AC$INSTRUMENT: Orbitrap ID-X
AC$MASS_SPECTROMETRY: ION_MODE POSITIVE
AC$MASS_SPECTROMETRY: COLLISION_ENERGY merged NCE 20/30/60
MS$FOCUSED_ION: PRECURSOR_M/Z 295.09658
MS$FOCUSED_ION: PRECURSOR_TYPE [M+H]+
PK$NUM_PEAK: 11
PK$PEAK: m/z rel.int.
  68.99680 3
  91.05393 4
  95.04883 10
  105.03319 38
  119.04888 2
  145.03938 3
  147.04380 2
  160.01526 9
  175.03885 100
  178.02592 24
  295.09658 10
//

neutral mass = 294.0892
formula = C18H14O4
diagnostic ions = 105.03319 = benzoyl
np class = Shikimates and Phenylpropanoids; Flavonoids; Chalcones
smiles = c1ccccc1C(=O)CC(=O)c1ccc2occc2c1OC
name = Pongamol
reported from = Pongamia pinnata, Tephrosia purpurea, Tephrosia falciformis and 4 more
